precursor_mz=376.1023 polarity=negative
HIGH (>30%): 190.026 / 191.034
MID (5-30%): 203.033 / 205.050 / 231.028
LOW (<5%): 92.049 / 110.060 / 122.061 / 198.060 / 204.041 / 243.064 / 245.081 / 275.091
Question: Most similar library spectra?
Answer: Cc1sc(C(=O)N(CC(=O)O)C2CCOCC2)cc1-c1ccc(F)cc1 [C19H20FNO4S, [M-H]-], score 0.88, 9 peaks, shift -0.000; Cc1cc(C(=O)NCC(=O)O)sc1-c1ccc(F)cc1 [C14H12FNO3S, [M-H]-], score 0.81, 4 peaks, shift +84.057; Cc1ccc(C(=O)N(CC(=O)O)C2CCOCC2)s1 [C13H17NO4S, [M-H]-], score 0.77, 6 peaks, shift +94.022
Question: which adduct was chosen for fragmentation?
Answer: [M-H]-
Question: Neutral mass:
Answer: 377.1097
Question: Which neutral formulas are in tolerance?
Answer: C19H20FNO4S (-0.3 ppm), C14H15N7O6 (+3.2 ppm), C11H17ClFN9O3 (-8.3 ppm); 117 CHNOPSFCl formulas within 10 ppm
Question: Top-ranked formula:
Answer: C19H20FNO4S
Question: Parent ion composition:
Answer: C19H19FNO4S-
Question: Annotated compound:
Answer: 2-{1-[5-(4-fluorophenyl)-4-methylthiophen-2-yl]-N-(oxan-4-yl)formamido}acetic acid
Question: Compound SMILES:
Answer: c1(-c2ccc(F)cc2)sc(C(=O)N(CC(=O)O)C2CCOCC2)cc1C
Question: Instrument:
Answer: Bruker timsTOF Pro 2
Question: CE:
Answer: 40 eV
Question: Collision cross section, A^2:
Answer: 197.5
